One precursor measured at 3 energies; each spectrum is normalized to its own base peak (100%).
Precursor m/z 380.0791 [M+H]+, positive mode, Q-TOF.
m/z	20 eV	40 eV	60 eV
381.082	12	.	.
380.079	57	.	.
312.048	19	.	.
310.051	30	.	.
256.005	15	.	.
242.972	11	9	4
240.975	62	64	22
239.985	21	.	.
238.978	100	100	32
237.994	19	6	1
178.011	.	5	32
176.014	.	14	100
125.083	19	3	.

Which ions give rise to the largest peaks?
310.051 C14H14Cl2N3O+, 256.005 C10H8Cl2N3O+, 238.978 C10H5Cl2N2O+, 237.994 C10H6Cl2N3+, 125.083 C5H9N4+
What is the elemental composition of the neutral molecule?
C15H15Cl2N7O
Translate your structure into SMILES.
c1(-n2ccc(C(=O)NC(CCC)c3nnn[nH]3)n2)ccc(Cl)cc1Cl
